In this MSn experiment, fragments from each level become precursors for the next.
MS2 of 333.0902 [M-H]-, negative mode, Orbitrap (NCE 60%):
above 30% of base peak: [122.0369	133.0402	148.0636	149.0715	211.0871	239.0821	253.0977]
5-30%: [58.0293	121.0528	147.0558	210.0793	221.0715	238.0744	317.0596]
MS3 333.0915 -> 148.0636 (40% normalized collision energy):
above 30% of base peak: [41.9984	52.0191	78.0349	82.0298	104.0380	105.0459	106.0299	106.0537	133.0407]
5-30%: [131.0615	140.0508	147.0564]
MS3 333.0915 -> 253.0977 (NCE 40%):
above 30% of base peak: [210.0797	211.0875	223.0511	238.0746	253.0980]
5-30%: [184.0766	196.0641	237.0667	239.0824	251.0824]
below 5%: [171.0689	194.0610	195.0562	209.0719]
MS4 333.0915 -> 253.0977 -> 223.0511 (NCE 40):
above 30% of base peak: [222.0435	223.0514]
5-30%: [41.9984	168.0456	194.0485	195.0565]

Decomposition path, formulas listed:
C16H17N2O4S- -(C8H9O3S)-> C8H8N2O-
1. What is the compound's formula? C16H18N2O4S
2. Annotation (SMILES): COc1ccc(C)cc1S(=O)(=O)Nc1ccc(NC(C)=O)cc1
3. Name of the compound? N-(4-{[(2-methoxy-5-methylphenyl)sulfonyl]amino}phenyl)acetamide
